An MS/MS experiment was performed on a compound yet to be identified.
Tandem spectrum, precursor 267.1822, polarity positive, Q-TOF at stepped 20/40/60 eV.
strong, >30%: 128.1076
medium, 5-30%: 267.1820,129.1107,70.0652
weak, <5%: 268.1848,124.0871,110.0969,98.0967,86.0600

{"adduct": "[M+H]+", "neutral_mass": "266.1743", "precursor_ion": "C13H23N4O2+", "fragments": "128.1076 C7H14NO+; 110.0969 C7H12N+; 70.0652 C4H8N+", "formula": "C13H22N4O2", "rdbe": "5", "groups": "amide, tertiary amine, morpholine, pyrazole", "smiles": "Cc1cc(NC(=O)CN2CC(C)OCC2C)n(C)n1", "name": "N-(1,3-dimethyl-1H-pyrazol-5-yl)-2-(2,5-dimethylmorpholin-4-yl)acetamide"}
